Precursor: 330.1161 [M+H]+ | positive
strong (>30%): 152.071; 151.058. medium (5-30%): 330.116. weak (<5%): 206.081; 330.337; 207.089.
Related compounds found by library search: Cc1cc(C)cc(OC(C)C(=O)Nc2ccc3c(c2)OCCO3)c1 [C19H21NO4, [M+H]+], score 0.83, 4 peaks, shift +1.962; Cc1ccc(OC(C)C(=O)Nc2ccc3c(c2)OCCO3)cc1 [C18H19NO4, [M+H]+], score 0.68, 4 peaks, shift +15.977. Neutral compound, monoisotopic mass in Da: 329.1086. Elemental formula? C18H19NO3S. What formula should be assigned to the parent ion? C18H20NO3S+. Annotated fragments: 152.071 C8H10NO2+; 151.058 C9H11S+. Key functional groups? amide; thioether; benzene ring. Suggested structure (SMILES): Cc1ccc(SC(C)C(=O)Nc2ccc3c(c2)OCCO3)cc1. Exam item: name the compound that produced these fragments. N-(2,3-dihydro-1,4-benzodioxin-6-yl)-2-[(4-methylphenyl)sulfanyl]propanamide. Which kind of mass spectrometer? Orbitrap ID-X. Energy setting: 20% (normalized).
